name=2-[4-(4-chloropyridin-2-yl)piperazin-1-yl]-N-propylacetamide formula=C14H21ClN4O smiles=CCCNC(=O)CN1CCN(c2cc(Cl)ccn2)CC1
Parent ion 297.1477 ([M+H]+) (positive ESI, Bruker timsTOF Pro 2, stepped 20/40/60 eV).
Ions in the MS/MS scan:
- large [30-100%]: 297.1483 [C14H22ClN4O+] 210.0798 [C10H13ClN3+] 181.0533 [C9H10ClN2+] 155.0376 [C7H8ClN2+]
- medium [5-30%]: 153.0221 [C7H6ClN2+] 111.9954 [C5H3ClN+]
- small [0-5%]: 166.0297 165.0223 [C8H6ClN2+] 129.0222 [C5H6ClN2+] 128.0268 82.0661 [C5H8N+] 76.0192 [C5H2N+]
